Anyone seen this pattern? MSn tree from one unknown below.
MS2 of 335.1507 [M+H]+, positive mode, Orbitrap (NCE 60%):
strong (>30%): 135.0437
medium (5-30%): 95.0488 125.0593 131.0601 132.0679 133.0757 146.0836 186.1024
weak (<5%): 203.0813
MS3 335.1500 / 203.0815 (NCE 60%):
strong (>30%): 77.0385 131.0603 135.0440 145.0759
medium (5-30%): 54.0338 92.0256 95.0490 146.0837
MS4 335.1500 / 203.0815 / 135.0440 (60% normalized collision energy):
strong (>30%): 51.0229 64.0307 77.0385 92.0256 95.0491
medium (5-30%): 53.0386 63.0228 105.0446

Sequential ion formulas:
C19H19N4O2+, minus C8H8N2 gives C11H11N2O2+
{"formula": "C19H18N4O2", "smiles": "COc1ccc(-c2nc(CCn3c(C)nc4ccccc43)no2)cc1"}
